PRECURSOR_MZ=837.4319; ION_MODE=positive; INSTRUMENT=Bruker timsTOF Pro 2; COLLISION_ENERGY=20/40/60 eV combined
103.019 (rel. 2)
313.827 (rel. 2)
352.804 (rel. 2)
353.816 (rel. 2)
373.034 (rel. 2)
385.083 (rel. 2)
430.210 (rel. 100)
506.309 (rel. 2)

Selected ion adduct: [2M+Na]+. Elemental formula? C24H29N3O3. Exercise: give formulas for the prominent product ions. 430.210 C24H29N3NaO3+. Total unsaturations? 12. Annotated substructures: amide; benzene ring; pyridine; piperidine; pyrrolidine. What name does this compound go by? 1-(2-{4-[(3-methylpyridin-2-yl)oxy]piperidine-1-carbonyl}pyrrolidin-1-yl)-2-phenylethan-1-one. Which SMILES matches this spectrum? Cc1cccnc1OC1CCN(C(=O)C2CCCN2C(=O)Cc2ccccc2)CC1.
